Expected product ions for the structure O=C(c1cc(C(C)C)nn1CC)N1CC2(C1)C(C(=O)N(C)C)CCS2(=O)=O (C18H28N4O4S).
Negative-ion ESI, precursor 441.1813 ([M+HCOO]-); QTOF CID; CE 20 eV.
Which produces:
- big peaks (> 30 %): 331.214,395.176
- mid-size peaks (5–30 %): 306.128,441.182
- small peaks (≤ 5 %): 109.078,242.167,350.118
CCS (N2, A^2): 205.6
